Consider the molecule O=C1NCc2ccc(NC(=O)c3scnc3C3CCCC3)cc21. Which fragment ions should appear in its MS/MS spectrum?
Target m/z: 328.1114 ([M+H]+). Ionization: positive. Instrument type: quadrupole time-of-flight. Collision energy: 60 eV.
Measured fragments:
intermediate (5 to 30%): 70.996,77.039,85.011,97.011,119.049,125.043,130.065,132.045,136.024,180.081,181.088,194.097. dominant (over 30%): 91.055,98.006,112.022,118.066,135.027,154.069,162.038.
CCS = 180.1
